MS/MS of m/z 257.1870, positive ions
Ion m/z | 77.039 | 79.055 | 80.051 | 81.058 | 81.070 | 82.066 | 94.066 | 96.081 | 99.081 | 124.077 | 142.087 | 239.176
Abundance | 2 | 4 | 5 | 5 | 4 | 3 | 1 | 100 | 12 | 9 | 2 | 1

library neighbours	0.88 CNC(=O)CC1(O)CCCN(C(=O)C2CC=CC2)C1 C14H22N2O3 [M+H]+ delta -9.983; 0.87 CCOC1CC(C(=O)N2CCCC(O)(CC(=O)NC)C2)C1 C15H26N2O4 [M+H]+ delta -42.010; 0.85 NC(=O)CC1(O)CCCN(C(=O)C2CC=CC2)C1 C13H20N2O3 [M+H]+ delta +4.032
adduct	[M+H]+
formula	C13H24N2O3
fragments	124.077 C7H10NO+; 99.081 C6H11O+; 96.081 C6H10N+
smiles	O=C(CC1(O)CCCNC1)NCC1CCOCC1
name	2-(3-hydroxypiperidin-3-yl)-N-[(oxan-4-yl)methyl]acetamide
instrument	Bruker timsTOF Pro 2
collision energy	40 eV
